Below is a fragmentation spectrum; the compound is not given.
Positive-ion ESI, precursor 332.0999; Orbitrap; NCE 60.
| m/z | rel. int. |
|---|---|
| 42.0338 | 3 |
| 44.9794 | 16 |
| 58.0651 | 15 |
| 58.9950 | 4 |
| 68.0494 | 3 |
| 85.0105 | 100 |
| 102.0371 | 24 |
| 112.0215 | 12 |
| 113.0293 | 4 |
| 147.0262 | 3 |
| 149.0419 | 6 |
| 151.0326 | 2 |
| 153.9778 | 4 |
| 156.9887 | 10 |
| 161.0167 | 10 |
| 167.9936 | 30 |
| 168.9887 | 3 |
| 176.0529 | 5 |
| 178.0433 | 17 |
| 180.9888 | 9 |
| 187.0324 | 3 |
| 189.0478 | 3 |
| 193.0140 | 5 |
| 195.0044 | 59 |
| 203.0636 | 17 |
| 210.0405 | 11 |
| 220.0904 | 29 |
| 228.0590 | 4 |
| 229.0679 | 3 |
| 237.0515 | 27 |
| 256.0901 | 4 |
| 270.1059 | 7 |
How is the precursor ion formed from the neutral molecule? [M+H]+. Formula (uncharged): C15H17N5S2. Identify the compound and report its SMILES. Cc1nnsc1CNc1ncnc2sc3c(c12)CCC(C)C3.
